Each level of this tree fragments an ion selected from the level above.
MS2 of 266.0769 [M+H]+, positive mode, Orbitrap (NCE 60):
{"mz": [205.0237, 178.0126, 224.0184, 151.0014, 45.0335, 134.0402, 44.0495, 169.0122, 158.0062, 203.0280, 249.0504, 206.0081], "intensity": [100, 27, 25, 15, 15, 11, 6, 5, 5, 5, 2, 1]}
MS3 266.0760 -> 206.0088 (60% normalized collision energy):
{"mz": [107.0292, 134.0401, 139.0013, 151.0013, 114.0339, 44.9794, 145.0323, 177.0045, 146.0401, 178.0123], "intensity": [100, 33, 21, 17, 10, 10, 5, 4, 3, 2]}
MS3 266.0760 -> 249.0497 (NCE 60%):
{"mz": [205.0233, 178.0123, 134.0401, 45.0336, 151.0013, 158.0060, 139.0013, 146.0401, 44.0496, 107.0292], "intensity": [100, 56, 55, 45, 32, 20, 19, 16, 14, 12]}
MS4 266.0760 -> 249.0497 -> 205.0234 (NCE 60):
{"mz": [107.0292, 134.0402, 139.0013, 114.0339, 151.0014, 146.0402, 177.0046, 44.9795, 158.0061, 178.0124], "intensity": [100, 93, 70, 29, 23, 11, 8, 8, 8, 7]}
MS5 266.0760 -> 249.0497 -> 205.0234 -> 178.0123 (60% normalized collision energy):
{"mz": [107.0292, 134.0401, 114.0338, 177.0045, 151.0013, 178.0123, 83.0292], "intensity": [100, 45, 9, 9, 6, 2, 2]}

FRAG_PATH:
C12H13FN3OS+ -(H3N)-> C12H10FN2OS+ -(C2H4O)-> C10H6FN2S+ -(CHN)-> C9H5FNS+
Which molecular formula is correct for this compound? C12H12FN3OS
State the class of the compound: Organoheterocyclic compounds > Azoles > Thiazoles
What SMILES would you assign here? NCCNC(=O)c1ncsc1-c1cccc(F)c1
